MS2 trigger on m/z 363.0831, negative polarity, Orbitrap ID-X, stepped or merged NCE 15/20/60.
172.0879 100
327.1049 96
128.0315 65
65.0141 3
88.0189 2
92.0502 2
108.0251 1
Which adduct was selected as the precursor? [M+Cl]-. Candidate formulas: C17H14F2N4O (+0.4 ppm), C12H20N6OS2 (-0.9 ppm), C13H26Cl2N2OS (-1.8 ppm); 30 CHNOPSFCl formulas within 5 ppm. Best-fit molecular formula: C17H14F2N4O. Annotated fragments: 327.1049 C17H13F2N4O-, 172.0879 C10H10N3-, 128.0315 C6H4F2N-. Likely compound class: Azoles / Pyrazoles. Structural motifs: urea; benzene ring; pyrazole; aryl fluoride. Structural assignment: Cc1cc(NC(=O)Nc2ccc(F)c(F)c2)n(-c2ccccc2)n1.
